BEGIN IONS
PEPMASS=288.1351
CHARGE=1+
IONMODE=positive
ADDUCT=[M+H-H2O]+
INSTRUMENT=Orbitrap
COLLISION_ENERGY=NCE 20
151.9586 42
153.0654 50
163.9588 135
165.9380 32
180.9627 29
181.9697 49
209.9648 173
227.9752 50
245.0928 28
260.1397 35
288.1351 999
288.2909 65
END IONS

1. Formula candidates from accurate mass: C12H20FN3O5 (-1.0 ppm), C15H25ClFNS (+1.2 ppm), C7H21ClFN7O3 (+1.8 ppm), C15H19N3O4 (+2.7 ppm), C12H23ClF3NO2 (+4.7 ppm); 14 CHNOPSFCl formulas within 5 ppm
2. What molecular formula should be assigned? C15H19N3O4
3. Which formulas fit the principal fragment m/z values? 260.1397 C14H18N3O2+, 153.0654 C7H9N2O2+
4. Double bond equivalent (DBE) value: 8
5. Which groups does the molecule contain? amide; alcohol; tertiary amine; piperazine; furan
6. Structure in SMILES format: Cc1cc(C(=O)N2CCN(CC(O)c3ccco3)CC2)no1
